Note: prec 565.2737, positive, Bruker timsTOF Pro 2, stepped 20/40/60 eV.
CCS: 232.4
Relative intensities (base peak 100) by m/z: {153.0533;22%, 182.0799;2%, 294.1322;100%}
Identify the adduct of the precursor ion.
[2M+Na]+
What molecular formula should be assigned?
C13H21NO5
Can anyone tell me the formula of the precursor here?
C26H42N2NaO10+
Q: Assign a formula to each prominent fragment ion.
294.1322 C13H21NNaO5+; 153.0533 C6H10NaO3+
Sum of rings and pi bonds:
4
Which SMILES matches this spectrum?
O=C(O)CN(C(=O)CC1CCCO1)C1CCOCC1
